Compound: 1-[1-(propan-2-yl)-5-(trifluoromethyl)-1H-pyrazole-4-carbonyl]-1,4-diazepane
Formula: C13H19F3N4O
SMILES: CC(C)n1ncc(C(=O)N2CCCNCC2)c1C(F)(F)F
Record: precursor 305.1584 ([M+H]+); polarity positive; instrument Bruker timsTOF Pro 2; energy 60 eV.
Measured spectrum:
mzs = { 163.012,143.006,115.995,87.004 };
intensities = { 999,222,65,202 };
Collision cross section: 170.6
